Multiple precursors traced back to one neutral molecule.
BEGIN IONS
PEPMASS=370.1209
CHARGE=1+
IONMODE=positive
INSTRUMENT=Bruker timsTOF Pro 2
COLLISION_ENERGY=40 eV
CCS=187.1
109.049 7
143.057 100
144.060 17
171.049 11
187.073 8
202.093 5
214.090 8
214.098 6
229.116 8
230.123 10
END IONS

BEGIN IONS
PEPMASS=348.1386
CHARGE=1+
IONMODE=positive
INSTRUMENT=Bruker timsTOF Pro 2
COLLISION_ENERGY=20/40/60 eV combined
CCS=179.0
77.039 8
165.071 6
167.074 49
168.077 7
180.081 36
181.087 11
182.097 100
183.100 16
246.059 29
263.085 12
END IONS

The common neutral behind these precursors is 347.1317 from 370.1209 as [M+Na]+; 347.1313 from 348.1386 as [M+H]+.
- What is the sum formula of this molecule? C17H21N3O3S
- Major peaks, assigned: from the [M+Na]+ precursor, 143.057 C7H8N2Na+
- Canonical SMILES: CCCNC(=O)NCc1ccccc1NS(=O)(=O)c1ccccc1
